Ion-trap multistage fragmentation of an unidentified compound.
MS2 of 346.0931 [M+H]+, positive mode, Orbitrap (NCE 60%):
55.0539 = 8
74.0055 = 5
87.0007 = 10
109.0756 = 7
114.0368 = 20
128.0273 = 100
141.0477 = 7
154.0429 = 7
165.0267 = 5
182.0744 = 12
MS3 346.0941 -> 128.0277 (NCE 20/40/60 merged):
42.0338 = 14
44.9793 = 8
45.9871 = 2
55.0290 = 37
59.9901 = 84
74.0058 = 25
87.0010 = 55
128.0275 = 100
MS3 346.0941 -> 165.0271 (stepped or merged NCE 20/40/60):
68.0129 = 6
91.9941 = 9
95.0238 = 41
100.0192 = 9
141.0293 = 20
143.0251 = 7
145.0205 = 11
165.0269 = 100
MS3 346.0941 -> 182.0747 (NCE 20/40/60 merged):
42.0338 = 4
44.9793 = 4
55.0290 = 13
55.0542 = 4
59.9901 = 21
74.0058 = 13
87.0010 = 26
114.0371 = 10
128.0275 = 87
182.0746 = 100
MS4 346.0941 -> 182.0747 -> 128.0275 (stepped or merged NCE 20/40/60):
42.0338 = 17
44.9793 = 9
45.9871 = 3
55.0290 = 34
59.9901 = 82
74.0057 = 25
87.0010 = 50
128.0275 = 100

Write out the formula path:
C13H15F3N5OS+ -(C9H9F3N2O)-> C4H6N3S+
C13H15F3N5OS+ -(C8H11N3S)-> C5H4F3N2O+
C13H15F3N5OS+ -(C5H3F3N2O)-> C8H12N3S+ -(C4H6)-> C4H6N3S+
Formula	C13H14F3N5OS
Smiles	Cc1nsc(N2CCC(Oc3nccc(C(F)(F)F)n3)CC2)n1
